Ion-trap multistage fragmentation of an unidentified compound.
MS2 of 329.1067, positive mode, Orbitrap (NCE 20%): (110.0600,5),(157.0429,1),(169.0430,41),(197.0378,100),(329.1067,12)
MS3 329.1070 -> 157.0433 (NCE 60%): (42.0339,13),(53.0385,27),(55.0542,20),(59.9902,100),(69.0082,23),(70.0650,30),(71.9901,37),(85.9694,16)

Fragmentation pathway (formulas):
C16H17N4O2S+ -(C10H8N2O)-> C6H9N2OS+
adduct	[M+H]+
formula	C16H16N4O2S
smiles	o1nc(-c2ccc(C)cc2)nc1CSc1nc(=O)c(C)c(C)[nH]1
